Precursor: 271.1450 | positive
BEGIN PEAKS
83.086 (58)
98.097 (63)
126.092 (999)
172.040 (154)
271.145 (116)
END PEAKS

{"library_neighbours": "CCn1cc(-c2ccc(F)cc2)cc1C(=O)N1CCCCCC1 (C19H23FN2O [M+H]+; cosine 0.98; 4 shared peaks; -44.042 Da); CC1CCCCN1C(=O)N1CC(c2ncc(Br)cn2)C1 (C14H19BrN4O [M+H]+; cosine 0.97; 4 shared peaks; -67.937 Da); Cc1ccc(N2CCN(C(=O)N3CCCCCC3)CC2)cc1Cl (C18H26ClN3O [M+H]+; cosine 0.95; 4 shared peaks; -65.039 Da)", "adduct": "[M+H]+", "formula": "C16H18N2O2", "groups": "carbamate, benzene ring, pyridine", "smiles": "O=C(Oc1cccc2cccnc12)N1CCCCCC1", "instrument": "Bruker timsTOF Pro 2", "collision_energy": "20 eV", "ccs": "161.1"}
